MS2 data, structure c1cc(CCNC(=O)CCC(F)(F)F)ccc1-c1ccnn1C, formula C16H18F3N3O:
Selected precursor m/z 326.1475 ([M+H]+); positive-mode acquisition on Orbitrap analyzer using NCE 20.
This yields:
> 30 %: 326.1470 [C16H19F3N3O+]. 5–30 %: 215.0924	189.1129. ≤ 5 %: 185.1067 [C12H13N2+]	181.0770.
